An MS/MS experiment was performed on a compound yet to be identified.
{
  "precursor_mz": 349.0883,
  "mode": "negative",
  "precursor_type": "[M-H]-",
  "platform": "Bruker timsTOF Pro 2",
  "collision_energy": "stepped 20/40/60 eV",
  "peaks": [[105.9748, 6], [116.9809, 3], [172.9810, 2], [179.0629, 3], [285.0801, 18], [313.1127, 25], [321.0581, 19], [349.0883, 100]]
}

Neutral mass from [M-H]-: 349.0883 + 1.0073 = 350.0956 Da.
Taking C16H19ClN4OS from the 114 candidates at 10 ppm (-3.5 ppm error, RDBE 9).
Diagnostic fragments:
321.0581 C14H14ClN4OS-, loss of ethylene (C2H4)
313.1127 C16H17N4OS-, loss of hydrogen chloride (ClH)
Fragment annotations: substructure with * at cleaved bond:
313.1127 *c1ccc(-c2n[nH]cc2C(=O)N2CCN(C3CCC3)CC2)s1
What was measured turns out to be O=C(c1c[nH]nc1-c1ccc(Cl)s1)N1CCN(C2CCC2)CC1, i.e. C16H19ClN4OS.
